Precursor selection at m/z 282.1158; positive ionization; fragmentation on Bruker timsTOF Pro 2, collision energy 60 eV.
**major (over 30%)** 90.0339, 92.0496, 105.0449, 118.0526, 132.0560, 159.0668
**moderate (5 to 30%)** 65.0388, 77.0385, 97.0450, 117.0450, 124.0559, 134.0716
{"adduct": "[M+H]+", "fragments": "159.0668 C8H7N4+; 124.0559 C7H7FN+; 117.0450 C7H5N2+; 97.0450 C6H6F+; 77.0385 C6H5+", "diagnostic_ions": "77.0385 = phenyl", "formula": "C15H12FN5", "groups": "guanidine; benzene ring; imidazole; aryl fluoride", "smiles": "NC1=Nc2nc3ccccc3n2C(c2ccccc2F)N1", "name": "13-(2-fluorophenyl)-1,8,10,12-tetraazatricyclo[7.4.0.0,2,7]trideca-2,4,6,8,10-pentaen-11-amine"}
